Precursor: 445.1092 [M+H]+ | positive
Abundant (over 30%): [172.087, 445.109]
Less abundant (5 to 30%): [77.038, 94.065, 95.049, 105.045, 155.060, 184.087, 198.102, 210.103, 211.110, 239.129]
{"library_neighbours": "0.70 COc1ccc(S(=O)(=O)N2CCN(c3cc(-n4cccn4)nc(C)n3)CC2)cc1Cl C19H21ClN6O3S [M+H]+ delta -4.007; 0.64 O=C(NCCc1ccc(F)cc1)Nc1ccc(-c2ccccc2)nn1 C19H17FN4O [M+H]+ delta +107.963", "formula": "C21H21ClN4O3S", "precursor_ion": "C21H22ClN4O3S+", "fragments": "239.129 C14H15N4+, 210.103 C13H12N3+, 198.102 C12H12N3+, 184.087 C11H10N3+, 172.087 C10H10N3+, 155.060 C10H7N2+, 105.045 C6H5N2+, 77.038 C6H5+", "diagnostic_ions": "77.038 = phenyl", "smiles": "COc1ccc(Cl)cc1S(=O)(=O)N1CCN(c2ccc(-c3ccccc3)nn2)CC1", "instrument": "Orbitrap ID-X, MSn scans merged into one pseudo-MS2", "collision_energy": "NCE 20/40/45/60 merged"}
